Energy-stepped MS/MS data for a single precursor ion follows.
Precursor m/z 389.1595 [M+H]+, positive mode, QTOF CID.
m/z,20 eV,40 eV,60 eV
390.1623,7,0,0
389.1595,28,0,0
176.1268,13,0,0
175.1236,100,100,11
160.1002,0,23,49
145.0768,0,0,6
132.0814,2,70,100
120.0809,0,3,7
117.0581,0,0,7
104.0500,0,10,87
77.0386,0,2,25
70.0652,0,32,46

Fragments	104.0500 C7H6N+, 77.0386 C6H5+, 70.0652 C4H8N+
Formula	C20H19F3N4O
Smiles	FC(F)(F)c1cccc(-c2noc(CN3CCN(c4ccccc4)CC3)n2)c1
